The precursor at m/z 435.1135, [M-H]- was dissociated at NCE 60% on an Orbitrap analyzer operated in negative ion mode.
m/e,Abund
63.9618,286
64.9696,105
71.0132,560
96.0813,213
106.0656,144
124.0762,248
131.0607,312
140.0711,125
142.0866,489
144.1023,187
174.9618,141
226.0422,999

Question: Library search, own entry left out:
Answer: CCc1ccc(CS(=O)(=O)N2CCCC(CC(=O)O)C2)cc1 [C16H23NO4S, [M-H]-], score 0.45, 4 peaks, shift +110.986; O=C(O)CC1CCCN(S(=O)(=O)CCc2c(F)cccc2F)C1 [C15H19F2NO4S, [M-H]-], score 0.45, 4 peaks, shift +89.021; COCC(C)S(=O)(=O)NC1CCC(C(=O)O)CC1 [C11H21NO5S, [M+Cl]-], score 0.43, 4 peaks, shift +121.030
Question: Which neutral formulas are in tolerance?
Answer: C16H27F3O6S2 (+1.5 ppm), C21H25ClN2O4S (-3.6 ppm), C15H24ClF3N2O7 (-3.8 ppm); 134 CHNOPSFCl formulas within 5 ppm
Question: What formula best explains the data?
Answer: C21H25ClN2O4S
Question: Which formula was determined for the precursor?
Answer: C21H24ClN2O4S-
Question: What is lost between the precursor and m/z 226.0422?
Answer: C7H15NO4S
Question: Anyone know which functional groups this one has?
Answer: carboxylic acid; secondary amine; aniline nitrogen; sulfonamide; benzene ring; aryl chloride
Question: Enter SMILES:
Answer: CN1c2ccccc2C(NCCCCCCC(=O)O)c2ccc(Cl)cc2S1(=O)=O
Question: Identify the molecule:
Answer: Tianeptine
